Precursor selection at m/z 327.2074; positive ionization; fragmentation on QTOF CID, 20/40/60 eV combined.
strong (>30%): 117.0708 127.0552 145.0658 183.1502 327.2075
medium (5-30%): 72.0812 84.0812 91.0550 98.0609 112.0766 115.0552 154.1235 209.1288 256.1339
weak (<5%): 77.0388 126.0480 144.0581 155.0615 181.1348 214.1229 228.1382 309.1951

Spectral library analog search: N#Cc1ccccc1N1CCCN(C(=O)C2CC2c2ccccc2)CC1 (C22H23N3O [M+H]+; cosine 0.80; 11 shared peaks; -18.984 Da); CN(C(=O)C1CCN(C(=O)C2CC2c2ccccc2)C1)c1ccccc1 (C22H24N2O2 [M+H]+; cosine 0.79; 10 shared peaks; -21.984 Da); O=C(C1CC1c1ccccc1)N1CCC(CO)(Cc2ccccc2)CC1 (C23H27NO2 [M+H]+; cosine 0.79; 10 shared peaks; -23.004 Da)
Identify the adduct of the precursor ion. [M+H]+
Candidate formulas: C11H28FN6O2P (+1.8 ppm), C20H26N2O2 (+2.1 ppm), C10H24F2N8O2 (+3.4 ppm), C15H27ClN6 (+4.8 ppm), C13H31N2O5P (+9.4 ppm); 27 CHNOPSFCl formulas within 10 ppm
Formula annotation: C20H26N2O2
Exercise: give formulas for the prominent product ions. 256.1339 C16H18NO2+; 183.1502 C10H19N2O+; 145.0658 C10H9O+; 127.0552 C10H7+; 117.0708 C9H9+; 115.0552 C9H7+; 112.0766 C6H10NO+; 84.0812 C5H10N+
Losses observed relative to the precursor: C4H9N (pyrrolidine) to 256.1339
Which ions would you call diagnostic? 91.0550 = benzyl/tropylium; 84.0812 = tetrahydropyridinium (piperidine type)
Please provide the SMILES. O=C(C1CCCN(C(=O)C2CC2c2ccccc2)C1)N1CCCC1
